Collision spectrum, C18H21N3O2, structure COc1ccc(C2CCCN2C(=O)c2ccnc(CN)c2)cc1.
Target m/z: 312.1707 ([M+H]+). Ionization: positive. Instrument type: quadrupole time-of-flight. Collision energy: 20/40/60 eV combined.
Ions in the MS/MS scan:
mz,intensity
91.054,5
92.050,7
106.065,5
115.054,4
120.045,5
121.065,7
128.062,14
135.055,22
154.066,6
155.073,6
159.081,5
161.096,9
167.073,8
171.081,12
183.068,13
198.091,7
199.076,5
204.114,13
226.087,23
312.171,100
CCS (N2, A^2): 171.8
